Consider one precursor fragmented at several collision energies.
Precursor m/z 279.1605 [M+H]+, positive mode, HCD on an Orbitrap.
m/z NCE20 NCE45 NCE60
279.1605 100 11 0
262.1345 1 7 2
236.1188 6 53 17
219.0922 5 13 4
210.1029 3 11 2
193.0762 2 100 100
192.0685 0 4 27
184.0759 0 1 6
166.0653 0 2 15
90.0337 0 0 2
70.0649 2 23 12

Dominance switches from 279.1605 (C17H19N4+) to 193.0762 (C13H9N2+) across the collision energy range.
1. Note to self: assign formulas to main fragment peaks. 236.1188 C15H14N3+, 219.0922 C15H11N2+, 210.1029 C13H12N3+, 193.0762 C13H9N2+, 192.0685 C13H8N2+, 166.0653 C12H8N+, 70.0649 C4H8N+
2. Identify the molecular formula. C17H18N4
3. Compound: DREADD agonist 21
4. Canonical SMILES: c1ccc2c(c1)N=C(N1CCNCC1)c1ccccc1N2
